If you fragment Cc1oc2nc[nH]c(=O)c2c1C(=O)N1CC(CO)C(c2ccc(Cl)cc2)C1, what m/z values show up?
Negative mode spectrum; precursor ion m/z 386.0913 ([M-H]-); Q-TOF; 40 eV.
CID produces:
tall, 30-100% at m/z 147.020 [C7H3N2O2-],149.035 [C7H5N2O2-],175.015 [C8H3N2O3-],192.041 [C8H6N3O3-],356.080 [C18H15ClN3O3-],386.091 [C19H17ClN3O4-].
medium, 5-30% at m/z 205.049.
short, 0-5% at m/z 92.998,162.042,193.026,341.057.
